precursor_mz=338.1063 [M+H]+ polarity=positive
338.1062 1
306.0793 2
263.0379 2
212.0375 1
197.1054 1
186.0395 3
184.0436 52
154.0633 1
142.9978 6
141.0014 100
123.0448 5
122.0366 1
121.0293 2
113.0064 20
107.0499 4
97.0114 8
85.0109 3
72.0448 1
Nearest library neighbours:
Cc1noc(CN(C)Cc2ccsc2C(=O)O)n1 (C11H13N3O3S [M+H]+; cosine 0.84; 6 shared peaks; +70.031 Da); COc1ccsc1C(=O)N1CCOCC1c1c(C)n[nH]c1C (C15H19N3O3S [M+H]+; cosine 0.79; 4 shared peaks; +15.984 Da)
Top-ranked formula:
C16H19NO5S
What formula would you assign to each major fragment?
184.0436 C8H10NO2S+, 141.0014 C6H5O2S+, 123.0448 C7H7O2+, 113.0064 C5H5OS+, 107.0499 C7H7O+, 97.0114 C5H5S+, 85.0109 C4H5S+
Connectivity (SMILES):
COCc1ccc(C2COCCN2Cc2ccc(C(=O)O)s2)o1
Which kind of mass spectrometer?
Bruker timsTOF Pro 2
CE:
stepped 20/40/60 eV
CCS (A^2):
176.1
